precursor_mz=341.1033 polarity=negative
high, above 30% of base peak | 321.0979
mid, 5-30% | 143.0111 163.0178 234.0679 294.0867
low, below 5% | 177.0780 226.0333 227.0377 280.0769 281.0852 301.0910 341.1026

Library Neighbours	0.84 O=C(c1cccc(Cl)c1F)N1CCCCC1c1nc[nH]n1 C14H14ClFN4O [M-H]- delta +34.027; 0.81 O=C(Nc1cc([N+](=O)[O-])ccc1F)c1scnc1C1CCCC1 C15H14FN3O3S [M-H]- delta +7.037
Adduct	[M-H]-
Candidate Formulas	C15H14F4N4O (+0.6 ppm), C17H20F2O3S (+1.3 ppm), C14H22Cl2F2N2O (+8.3 ppm); 84 CHNOPSFCl formulas within 10 ppm
Formula	C15H14F4N4O
Fragments	321.0979 C15H12F3N4O-; 294.0867 C14H11F3N3O-; 143.0111 C7H2F3-
Smiles	O=C(c1cccc(C(F)(F)F)c1F)N1CCCCC1c1nc[nH]n1
Instrument	Bruker timsTOF Pro 2
Collision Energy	stepped 20/40/60 eV
Ccs	172.8
